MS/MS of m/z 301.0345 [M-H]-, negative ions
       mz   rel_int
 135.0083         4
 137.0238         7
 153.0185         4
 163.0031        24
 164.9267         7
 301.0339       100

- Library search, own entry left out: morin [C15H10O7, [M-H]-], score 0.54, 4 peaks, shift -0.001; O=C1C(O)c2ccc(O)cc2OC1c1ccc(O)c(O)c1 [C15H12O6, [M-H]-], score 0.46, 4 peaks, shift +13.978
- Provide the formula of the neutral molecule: C15H10O7
- Chemotaxonomic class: Flavones
- Biosynthetic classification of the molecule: Shikimates and Phenylpropanoids; Flavonoids
- Functional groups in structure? phenol; benzene ring
- Name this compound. Robinetin
- In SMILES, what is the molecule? O=c1c(O)c(-c2cc(O)c(O)c(O)c2)oc2cc(O)ccc12
- Typical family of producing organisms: Fabaceae
- Instrument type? Orbitrap ID-X
- Energy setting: 20% (normalized)
